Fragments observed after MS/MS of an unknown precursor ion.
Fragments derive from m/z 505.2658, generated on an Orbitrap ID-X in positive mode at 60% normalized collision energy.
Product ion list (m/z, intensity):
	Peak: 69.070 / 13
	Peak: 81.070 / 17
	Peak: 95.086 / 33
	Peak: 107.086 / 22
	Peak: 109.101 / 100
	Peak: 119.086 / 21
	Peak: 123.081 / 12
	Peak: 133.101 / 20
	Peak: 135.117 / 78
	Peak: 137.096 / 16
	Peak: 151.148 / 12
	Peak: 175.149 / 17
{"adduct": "[M+H]+", "formula": "C24H40O11", "smiles": "C1(CCC(C)OC2OC(COC3OCC(O)C(O)C3O)C(O)C(O)C2O)C(C)=CC(=O)CC1(C)C", "name": "2-Cyclohexen-1-one, 3,5,5-trimethyl-4-(3-((6-O-beta-D-xylopyranosyl-beta-D-glucopyranosyl)oxy)butyl)-"}
